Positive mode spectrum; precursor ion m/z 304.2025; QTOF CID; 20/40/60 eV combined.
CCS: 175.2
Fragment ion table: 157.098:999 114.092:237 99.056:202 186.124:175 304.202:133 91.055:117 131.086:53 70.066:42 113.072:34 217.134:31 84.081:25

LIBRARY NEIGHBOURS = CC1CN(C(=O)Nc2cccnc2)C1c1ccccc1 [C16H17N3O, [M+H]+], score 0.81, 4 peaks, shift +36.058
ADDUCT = [M+H]+
FORMULA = C17H25N3O2
DIAGNOSTIC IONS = 91.055 = benzyl/tropylium
SMILES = c1cccc(C2C(C)CN2C(=O)NCCN2CCOCC2)c1
